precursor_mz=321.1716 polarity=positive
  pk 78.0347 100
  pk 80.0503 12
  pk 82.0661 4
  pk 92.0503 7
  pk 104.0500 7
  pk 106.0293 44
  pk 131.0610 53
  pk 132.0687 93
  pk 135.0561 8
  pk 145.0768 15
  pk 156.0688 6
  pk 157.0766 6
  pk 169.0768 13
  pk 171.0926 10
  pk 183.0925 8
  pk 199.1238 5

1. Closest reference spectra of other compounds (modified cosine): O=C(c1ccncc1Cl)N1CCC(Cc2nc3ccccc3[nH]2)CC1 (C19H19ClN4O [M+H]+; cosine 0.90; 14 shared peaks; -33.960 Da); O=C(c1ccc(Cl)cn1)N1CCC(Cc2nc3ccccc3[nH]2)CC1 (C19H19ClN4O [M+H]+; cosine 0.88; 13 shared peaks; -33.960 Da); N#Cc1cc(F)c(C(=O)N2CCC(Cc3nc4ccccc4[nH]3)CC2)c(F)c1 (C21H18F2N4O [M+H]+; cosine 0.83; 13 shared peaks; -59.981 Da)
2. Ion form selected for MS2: [M+H]+
3. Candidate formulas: C19H20N4O (+1.9 ppm), C11H21F5N4O (+2.4 ppm), C9H18F2N10O (+3.2 ppm), C12H17FN10 (+6.7 ppm); 30 CHNOPSFCl formulas within 10 ppm
4. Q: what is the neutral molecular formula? C19H20N4O
5. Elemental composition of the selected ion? C19H21N4O+
6. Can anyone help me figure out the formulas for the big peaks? 145.0768 C9H9N2+, 132.0687 C8H8N2+, 131.0610 C8H7N2+, 106.0293 C6H4NO+, 78.0347 C5H4N+
7. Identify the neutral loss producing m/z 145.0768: C10H12N2O
8. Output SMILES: O=C(c1ccncc1)N1CCC(Cc2nc3ccccc3[nH]2)CC1
9. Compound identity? 2-{[1-(pyridine-4-carbonyl)piperidin-4-yl]methyl}-1H-1,3-benzodiazole
10. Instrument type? Bruker timsTOF Pro 2
11. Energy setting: 60 eV
12. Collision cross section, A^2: 177.8
